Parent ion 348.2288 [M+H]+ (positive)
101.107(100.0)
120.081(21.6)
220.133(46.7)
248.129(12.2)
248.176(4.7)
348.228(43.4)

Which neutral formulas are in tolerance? C19H29N3O3 (+1.8 ppm), C13H30N7O2P (+4.8 ppm), C16H33N3O3S (-7.9 ppm), C24H29NO (-9.8 ppm); 20 CHNOPSFCl formulas within 10 ppm. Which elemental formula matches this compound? C19H29N3O3. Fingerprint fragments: 120.081 = phenylalanine immonium. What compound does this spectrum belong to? (2R)-2-hydroxy-3-methyl-N-[1-(4-methylpiperazin-1-yl)-1-oxo-3-phenylpropan-2-yl]butanamide. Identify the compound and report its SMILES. c1ccc(CC(NC(=O)C(O)C(C)C)C(=O)N2CCN(C)CC2)cc1. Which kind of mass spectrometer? Bruker timsTOF Pro 2. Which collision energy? 20 eV. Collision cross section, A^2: 185.1.
